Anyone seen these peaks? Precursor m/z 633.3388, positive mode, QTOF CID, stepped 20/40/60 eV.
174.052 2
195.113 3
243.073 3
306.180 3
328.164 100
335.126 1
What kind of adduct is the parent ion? [2M+Na]+. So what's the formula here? C16H23N3O3. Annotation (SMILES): CC(=O)Nc1cccc(OCCNC(=O)NC2CCCC2)c1.
